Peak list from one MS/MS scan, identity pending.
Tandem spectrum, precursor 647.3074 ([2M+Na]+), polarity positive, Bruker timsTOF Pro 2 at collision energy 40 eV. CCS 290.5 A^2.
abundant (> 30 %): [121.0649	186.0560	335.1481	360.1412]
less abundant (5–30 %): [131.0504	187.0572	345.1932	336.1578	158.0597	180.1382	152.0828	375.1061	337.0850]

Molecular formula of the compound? C17H20N4O2. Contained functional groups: urea; benzene ring; furan; pyrazole. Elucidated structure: CC(C)n1cc(NC(=O)N(C)Cc2cc3ccccc3o2)cn1.
